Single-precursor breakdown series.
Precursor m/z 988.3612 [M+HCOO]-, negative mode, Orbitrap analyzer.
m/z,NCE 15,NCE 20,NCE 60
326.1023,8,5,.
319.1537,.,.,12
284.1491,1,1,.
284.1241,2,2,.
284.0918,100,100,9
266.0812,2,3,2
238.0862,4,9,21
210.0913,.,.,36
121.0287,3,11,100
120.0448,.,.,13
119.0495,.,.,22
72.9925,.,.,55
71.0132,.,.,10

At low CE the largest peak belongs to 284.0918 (C16H14NO4-); by high CE, 121.0287 (C7H5O2-) is largest.
1. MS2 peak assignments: 284.0918 C16H14NO4-, 238.0862 C15H12NO2-, 210.0913 C14H12NO-, 121.0287 C7H5O2-, 120.0448 C7H6NO-, 119.0495 C8H7O-, 71.0132 C3H3O2-
2. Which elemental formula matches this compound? C50H57NO17
3. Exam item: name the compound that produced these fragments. 10-Deacetyl-7-xylosyl Paclitaxel
4. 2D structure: CC(=O)OC12COC1CC(OC1OCC(O)C(O)C1O)C1(C)C(=O)C(O)C3=C(C)C(OC(=O)C(O)C(NC(=O)c4ccccc4)c4ccccc4)CC(O)(C(OC(=O)c4ccccc4)C21)C3(C)C
